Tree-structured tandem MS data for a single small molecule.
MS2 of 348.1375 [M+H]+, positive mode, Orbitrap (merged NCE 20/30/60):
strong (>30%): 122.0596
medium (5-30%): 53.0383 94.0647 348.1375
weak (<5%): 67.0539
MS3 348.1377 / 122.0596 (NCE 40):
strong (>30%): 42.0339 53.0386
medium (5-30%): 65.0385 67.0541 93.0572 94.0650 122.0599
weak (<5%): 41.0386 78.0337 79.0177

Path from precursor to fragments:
C17H22N3O3S+, minus C10H14N2O2S gives C7H8NO+
FORMULA: C17H21N3O3S
SMILES: COc1ccc(CN2CCC(NS(=O)(=O)c3ccccc3)C2)cn1
NAME: N-{1-[(6-METHOXYPYRIDIN-3-YL)METHYL]PYRROLIDIN-3-YL}BENZENESULFONAMIDE
